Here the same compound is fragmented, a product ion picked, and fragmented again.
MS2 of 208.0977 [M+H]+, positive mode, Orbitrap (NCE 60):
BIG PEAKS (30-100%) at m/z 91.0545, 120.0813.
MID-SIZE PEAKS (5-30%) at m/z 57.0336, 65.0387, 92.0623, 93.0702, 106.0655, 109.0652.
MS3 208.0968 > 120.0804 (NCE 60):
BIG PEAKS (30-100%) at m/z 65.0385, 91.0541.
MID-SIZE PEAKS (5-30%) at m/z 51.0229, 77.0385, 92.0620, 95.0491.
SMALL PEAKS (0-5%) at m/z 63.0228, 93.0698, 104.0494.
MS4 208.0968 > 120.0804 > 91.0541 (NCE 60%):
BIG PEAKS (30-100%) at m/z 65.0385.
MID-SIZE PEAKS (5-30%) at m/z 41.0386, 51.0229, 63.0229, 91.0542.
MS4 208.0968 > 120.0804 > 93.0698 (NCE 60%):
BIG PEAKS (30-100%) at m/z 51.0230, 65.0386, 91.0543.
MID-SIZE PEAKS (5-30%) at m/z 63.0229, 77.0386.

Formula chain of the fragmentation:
C11H14NO3+ -(C3H4O3)-> C8H10N+ -(CH3N)-> C7H7+
C11H14NO3+ -(C3H4O3)-> C8H10N+ -(CHN)-> C7H9+
{"formula": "C11H13NO3", "class": "Benzene and substituted derivatives / Toluenes", "smiles": "N1(c2cccc(C)c2)CC(CO)OC1=O", "name": "Toloxatone"}
